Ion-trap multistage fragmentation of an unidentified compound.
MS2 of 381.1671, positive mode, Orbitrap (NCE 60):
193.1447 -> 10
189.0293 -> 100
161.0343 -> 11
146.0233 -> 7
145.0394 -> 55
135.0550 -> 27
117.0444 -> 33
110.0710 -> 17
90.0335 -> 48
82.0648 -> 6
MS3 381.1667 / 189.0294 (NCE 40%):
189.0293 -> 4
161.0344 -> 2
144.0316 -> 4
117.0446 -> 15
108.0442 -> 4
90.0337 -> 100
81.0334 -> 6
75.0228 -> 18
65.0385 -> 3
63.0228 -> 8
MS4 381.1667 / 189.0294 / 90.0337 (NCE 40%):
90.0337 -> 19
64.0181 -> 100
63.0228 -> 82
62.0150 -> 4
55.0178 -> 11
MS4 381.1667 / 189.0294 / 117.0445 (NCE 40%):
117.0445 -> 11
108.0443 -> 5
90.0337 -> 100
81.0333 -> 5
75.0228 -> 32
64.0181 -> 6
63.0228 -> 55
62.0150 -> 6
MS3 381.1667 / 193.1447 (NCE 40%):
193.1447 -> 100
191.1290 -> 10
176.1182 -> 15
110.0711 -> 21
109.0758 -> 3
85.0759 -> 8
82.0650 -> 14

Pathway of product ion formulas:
C19H21N6O3+, minus C10H16N4 gives C9H5N2O3+, minus C3HNO3 gives C6H4N+
C19H21N6O3+, minus C10H16N4 gives C9H5N2O3+, minus C2O3 gives C7H5N2+
C19H21N6O3+, minus C9H4N2O3 gives C10H17N4+
1. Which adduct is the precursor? [M+H]+
2. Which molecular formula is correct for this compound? C19H20N6O3
3. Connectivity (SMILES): O=C(c1cccc(-c2noc(=O)[nH]2)c1)N1CCC(c2nnc3n2CCC3)CC1
